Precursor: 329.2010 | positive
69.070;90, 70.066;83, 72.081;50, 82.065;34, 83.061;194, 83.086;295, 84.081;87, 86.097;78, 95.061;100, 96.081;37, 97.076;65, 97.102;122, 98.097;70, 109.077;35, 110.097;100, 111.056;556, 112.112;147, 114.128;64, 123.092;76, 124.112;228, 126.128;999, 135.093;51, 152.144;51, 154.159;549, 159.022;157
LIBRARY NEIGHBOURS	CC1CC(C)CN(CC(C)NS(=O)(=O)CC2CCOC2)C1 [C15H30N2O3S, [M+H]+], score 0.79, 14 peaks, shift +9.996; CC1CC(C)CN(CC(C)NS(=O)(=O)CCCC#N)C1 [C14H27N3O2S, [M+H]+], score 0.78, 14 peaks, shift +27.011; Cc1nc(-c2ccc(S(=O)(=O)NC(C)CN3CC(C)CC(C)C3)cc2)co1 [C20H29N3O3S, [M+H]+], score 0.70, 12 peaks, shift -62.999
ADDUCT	[M+H]+
CANDIDATE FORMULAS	C15H28N4O2S (+1.3 ppm), C12H26F2N4O4 (+4.6 ppm), C17H29ClN2O2 (+6.0 ppm); 24 CHNOPSFCl formulas within 10 ppm
FORMULA	C15H28N4O2S
PRECURSOR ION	C15H29N4O2S+
DIAGNOSTIC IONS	84.081 = tetrahydropyridinium (piperidine type)
SMILES	Cc1cnn(C)c1S(=O)(=O)NC(C)CN1CC(C)CC(C)C1
INSTRUMENT	Bruker timsTOF Pro 2
COLLISION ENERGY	60 eV
CCS	174.1
